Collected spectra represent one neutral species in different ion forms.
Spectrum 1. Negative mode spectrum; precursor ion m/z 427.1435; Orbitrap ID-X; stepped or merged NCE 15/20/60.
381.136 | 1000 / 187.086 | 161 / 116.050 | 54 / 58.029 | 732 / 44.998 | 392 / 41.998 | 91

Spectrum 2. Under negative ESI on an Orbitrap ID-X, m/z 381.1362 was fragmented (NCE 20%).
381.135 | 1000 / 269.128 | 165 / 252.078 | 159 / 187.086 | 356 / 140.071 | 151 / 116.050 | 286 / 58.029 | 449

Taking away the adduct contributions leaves 382.1453 from 427.1435 as [M+HCOO]-, 382.1435 from 381.1362 as [M-H]-.
Elemental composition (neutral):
C22H23ClN2O2
Which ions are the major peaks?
from the [M+HCOO]- precursor, 381.136 C22H22ClN2O2-, 41.998 CNO-
Putative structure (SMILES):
O=C(CCc1c[nH]c2ccccc12)N1CCC(O)(c2ccc(Cl)cc2)CC1
